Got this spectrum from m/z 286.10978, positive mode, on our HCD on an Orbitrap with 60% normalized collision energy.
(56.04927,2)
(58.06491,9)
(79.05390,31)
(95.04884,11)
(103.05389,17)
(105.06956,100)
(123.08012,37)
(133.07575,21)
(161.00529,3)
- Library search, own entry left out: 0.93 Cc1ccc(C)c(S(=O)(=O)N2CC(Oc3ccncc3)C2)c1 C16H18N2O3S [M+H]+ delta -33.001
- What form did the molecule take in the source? [M+H]+
- Formulas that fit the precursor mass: C14H12FN5O (-0.3 ppm), C8H20ClN5O2S (-0.4 ppm), C11H21F2NOS2 (-2.7 ppm), C13H19NO4S (-3.4 ppm); 14 CHNOPSFCl formulas within 5 ppm
- What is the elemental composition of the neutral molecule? C13H19NO4S
- Which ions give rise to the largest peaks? 105.06956 C8H9+, 103.05389 C8H7+, 58.06491 C3H8N+
- Present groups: carboxylic acid, sulfonamide, benzene ring
- Structural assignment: CCN(CCC(=O)O)S(=O)(=O)c1ccc(C)c(C)c1
